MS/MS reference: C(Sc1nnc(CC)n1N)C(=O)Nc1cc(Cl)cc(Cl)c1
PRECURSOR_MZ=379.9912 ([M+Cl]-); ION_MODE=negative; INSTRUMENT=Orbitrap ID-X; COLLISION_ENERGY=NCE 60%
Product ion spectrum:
>30%: 57.9751 / 127.0202 / 128.0280 / 143.0389 / 159.9716 / 183.0336 | 5-30%: 41.9980 / 113.0172 / 137.0459
